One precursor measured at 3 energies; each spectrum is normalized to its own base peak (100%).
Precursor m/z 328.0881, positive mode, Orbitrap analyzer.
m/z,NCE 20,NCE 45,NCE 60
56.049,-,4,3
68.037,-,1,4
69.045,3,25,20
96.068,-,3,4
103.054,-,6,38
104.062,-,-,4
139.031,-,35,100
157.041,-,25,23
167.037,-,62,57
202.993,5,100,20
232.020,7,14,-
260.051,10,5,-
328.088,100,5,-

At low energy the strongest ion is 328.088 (C14H19ClN3O2S+), but at high energy 139.031 (C8H8Cl+) outgrows it.
What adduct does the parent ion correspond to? [M+H]+. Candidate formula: C14H18ClN3O2S. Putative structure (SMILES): Cc1cc(S(=O)(=O)NCCCn2ccnc2)c(C)cc1Cl.
